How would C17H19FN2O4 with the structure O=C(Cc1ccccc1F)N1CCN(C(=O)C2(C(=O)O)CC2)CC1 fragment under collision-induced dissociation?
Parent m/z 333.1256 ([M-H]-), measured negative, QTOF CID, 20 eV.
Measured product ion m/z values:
{"mzs": [109.0458,110.0611,135.0256,153.1033,269.1296,289.1360,333.1264],
 "intensities": [27,11,45,52,26,100,6],
 "ann": ["C7H6F-","C6H8NO-","C8H4FO-","C8H13N2O-","C16H17N2O2-","C16H18FN2O2-","C17H18FN2O4-"]}
